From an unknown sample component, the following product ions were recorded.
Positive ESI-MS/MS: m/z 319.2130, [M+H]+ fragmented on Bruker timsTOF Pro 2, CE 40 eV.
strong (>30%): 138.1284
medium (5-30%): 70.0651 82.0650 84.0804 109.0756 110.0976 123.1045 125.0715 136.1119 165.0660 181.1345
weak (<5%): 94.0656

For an [M+H]+ ion, the uncharged species has mass 319.2130 - 1.0073 = 318.2057 Da.
Accurate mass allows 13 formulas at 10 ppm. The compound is C17H26N4O2 (+0.5 ppm, 7 rings plus double bonds).
Formulas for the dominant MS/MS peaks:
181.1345 C10H17N2O+, loss of C7H10N2O
165.0660 C8H9N2O2+, loss of C9H18N2
138.1284 C9H16N+, loss of C8H11N3O2
125.0715 C6H9N2O+, loss of C11H18N2O
109.0756 C6H9N2+, loss of C11H18N2O2
84.0804 C5H10N+, loss of C12H17N3O2; tetrahydropyridinium (piperidine type)
82.0650 C5H8N+, loss of C12H19N3O2
These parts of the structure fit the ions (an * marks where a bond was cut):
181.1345 *C(=O)NC1CCN(CC(=C)C)CC1
165.0660 *C(=O)NCc1ccnc(OC)c1
138.1284 *C1CCN(CC(=C)C)CC1
125.0715 *C(=O)NC1CCN(*)CC1
Structure: n1ccc(CNC(=O)NC2CCN(CC(=C)C)CC2)cc1OC (C17H26N4O2).
